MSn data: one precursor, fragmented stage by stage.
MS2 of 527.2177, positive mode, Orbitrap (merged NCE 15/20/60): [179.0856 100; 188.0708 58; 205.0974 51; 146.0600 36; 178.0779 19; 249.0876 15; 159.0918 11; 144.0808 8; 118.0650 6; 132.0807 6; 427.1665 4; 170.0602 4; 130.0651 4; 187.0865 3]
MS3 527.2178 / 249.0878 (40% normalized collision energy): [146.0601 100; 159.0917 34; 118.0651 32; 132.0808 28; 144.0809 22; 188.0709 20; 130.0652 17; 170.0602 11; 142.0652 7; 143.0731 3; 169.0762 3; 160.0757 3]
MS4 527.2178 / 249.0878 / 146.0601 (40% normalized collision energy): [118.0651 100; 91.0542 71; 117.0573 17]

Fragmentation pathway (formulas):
C31H31N2O6+, minus C19H18O2 gives C12H13N2O4+, minus C3H5NO3 gives C9H8NO+
adduct	[M+H]+
formula	C31H30N2O6
class	Fluorenes
name	Fmoc-D-Trp(Boc)-OH
smiles	CC(C)(C)OC(=O)n1cc(CC(NC(=O)OCC2c3ccccc3-c3ccccc32)C(=O)O)c2ccccc21
